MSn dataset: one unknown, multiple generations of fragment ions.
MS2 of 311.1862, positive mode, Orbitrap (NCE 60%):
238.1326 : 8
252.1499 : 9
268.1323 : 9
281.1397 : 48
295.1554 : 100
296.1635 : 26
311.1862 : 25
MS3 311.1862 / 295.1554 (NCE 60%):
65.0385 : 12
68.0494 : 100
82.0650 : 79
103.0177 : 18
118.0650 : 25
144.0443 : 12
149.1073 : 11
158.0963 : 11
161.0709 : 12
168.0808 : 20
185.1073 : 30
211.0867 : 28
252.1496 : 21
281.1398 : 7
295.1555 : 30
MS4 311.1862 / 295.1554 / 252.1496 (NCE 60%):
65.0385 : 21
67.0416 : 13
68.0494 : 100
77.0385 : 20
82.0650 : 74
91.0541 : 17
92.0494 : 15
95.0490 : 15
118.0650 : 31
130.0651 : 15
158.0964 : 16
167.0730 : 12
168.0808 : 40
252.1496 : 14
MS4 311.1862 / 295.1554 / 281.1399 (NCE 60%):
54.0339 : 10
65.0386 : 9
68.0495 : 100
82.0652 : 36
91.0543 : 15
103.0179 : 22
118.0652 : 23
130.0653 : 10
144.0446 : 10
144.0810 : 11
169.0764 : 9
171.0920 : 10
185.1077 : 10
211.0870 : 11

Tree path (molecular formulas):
C18H23N4O+, minus CH4 gives C17H19N4O+, minus CHNO gives C16H18N3+
C18H23N4O+, minus CH4 gives C17H19N4O+, minus CH2 gives C16H17N4O+
Which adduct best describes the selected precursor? [M+H]+
Q: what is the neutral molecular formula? C18H22N4O
SMILES: CC(C)(C)c1cc(Nc2ccc(C(N)=O)cc2)nc(C2CC2)n1
Compound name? 4-[(6-tert-butyl-2-cyclopropylpyrimidin-4-yl)amino]benzamide
